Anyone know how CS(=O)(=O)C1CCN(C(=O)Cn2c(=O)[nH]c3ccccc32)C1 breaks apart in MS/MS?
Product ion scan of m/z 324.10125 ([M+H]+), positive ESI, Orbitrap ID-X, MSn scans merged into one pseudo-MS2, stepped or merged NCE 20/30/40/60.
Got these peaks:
65.03854:41 70.06503:25[C4H8N+] 71.07286:8[C4H9N+] 92.04945:37[C6H6N+] 119.06034:100[C7H7N2+] 147.05515:76[C8H7N2O+] 150.05824:62[C5H12NO2S+] 175.05021:22[C9H7N2O2+]
